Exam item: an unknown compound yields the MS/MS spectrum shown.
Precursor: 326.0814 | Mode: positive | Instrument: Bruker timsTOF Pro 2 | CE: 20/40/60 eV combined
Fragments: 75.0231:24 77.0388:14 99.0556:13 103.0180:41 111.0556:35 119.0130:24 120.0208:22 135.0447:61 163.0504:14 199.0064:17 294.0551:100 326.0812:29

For [M+H]+ the neutral molecule weighs 326.0814 - 1.0073 = 325.0741.
Of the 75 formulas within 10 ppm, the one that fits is C13H15N3O5S (+2.7 ppm, RDBE 8).
The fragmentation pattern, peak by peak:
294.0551 C12H12N3O4S+, loss of methanol (CH4O)
199.0064 C8H7O4S+, loss of C5H9N3O
135.0447 C8H7O2+, loss of C5H9N3O3S
119.0130 C7H3O2+, loss of C6H13N3O3S
111.0556 C5H7N2O+, loss of C8H9NO4S
103.0180 C7H3O+, loss of C6H13N3O4S
75.0231 C6H3+, loss of C7H13N3O5S
Annotated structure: methyl 4-{[2-(3-methyl-1,2,4-oxadiazol-5-yl)ethyl]sulfamoyl}benzoate (C13H15N3O5S), COC(=O)c1ccc(S(=O)(=O)NCCc2nc(C)no2)cc1
